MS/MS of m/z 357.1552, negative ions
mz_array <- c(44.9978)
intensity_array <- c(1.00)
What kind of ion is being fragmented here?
[M+HCOO]-
Which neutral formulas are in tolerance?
C14H26F2O3S (-0.2 ppm), C16H24O6 (-0.9 ppm), C12H20F4N4O (-1.0 ppm), C14H24ClF3N2 (-3.2 ppm), C17H28OS2 (-3.7 ppm); 16 CHNOPSFCl formulas within 5 ppm
Molecular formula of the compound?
C16H24O6
Which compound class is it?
Macrolides and analogues
Biosynthetic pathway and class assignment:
Polyketides > Macrolides
Structure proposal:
CC1CCC(O)C=CC(=O)OC(C)CCC(O)C=CC(=O)O1
What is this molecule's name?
Pyrenophorol
Usual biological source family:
Pleosporaceae
Which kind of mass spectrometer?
Orbitrap ID-X
Energy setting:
20% (normalized)
